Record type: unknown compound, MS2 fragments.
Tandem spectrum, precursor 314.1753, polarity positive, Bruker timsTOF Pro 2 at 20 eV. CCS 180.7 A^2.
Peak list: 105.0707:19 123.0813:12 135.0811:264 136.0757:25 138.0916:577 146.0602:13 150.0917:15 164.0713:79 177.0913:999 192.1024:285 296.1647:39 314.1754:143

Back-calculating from [M+H]+, 314.1753 - 1.0073 yields a neutral mass of 313.1680 Da.
Got 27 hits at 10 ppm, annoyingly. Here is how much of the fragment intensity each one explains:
C19H23NO3 +0.7 ppm, 99%
C12H23N7OS -1.5 ppm, 99%
C13H24N5O2P +4.0 ppm, 100%
C12H20FN7O2 +5.7 ppm, 100%
Equal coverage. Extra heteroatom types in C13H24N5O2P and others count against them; C19H23NO3 stands (+0.7 ppm, RDBE 9).
MS2 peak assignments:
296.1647 C19H22NO2+, loss of water (H2O)
192.1024 C11H14NO2+, loss of C8H10O
177.0913 C11H13O2+, loss of C8H11NO
164.0713 C9H10NO2+, loss of C10H14O
138.0916 C8H12NO+, loss of C11H12O2
135.0811 C9H11O+, loss of C10H13NO2
Assigned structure CCc1cc(O)ccc1NC(=O)CCOc1ccc(C)cc1C; molecular formula C19H23NO3.
